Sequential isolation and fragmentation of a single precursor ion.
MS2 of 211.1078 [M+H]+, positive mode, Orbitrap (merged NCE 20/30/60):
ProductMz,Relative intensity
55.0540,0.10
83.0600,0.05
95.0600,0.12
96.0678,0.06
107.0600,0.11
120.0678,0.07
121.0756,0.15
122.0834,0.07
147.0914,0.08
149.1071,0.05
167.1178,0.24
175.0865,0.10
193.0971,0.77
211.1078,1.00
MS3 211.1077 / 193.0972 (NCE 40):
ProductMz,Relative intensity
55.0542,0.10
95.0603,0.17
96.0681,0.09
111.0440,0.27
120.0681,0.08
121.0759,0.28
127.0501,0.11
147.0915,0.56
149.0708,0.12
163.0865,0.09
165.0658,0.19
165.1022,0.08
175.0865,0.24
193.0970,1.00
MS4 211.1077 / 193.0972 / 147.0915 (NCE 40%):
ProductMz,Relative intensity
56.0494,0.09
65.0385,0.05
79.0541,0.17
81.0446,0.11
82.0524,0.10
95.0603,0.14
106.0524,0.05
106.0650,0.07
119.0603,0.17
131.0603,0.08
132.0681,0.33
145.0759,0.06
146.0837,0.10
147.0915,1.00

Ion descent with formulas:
C10H15N2O3+, minus H2O gives C10H13N2O2+, minus CH2O2 gives C9H11N2+
1. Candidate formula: C10H14N2O3
2. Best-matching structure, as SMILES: Cn1ccnc1C1OCCCC1C(=O)O
